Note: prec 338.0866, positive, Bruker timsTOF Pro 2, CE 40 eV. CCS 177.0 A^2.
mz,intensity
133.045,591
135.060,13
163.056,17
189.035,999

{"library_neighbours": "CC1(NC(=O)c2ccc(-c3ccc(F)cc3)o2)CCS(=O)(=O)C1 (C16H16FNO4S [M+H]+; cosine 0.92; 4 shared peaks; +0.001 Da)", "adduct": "[M+H]+", "formula": "C16H16FNO4S", "smiles": "O=C(NCC1CCS(=O)(=O)C1)c1ccc(-c2ccccc2F)o1"}
